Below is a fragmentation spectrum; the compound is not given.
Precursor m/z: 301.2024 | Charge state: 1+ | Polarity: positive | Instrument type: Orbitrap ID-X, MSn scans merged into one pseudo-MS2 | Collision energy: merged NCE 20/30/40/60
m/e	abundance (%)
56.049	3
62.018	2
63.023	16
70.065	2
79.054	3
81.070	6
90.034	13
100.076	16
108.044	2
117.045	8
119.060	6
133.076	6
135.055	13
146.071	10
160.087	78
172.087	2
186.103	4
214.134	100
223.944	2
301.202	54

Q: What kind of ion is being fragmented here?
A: [M+H]+
Q: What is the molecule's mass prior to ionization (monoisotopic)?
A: 300.1950
Q: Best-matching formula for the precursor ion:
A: C17H25N4O+
Q: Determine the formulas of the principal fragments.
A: 214.134 C13H16N3+; 160.087 C9H10N3+; 146.071 C8H8N3+; 119.060 C7H7N2+; 117.045 C7H5N2+; 100.076 C5H10NO+; 90.034 C6H4N+; 63.023 C5H3+
Q: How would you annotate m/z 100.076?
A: C5H10NO+
Q: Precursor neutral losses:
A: C4H9NO (morpholine) to 214.134
Q: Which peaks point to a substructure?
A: 100.076 = methylene-morpholinium
Q: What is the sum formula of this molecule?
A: C17H24N4O
Q: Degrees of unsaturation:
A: 8
Q: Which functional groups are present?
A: tertiary amine; nitrile; pyridine; piperidine; morpholine
Q: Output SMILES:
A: C1CCC(CN2CCOCC2)CN1c1ccc(C#N)c(C)n1
